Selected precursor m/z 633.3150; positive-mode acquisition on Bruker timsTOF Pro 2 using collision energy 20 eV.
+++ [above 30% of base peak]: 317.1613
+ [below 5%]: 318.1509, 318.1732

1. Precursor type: [2M+H]+
2. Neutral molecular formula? C16H20N4O3
3. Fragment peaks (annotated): 317.1613 C16H21N4O3+
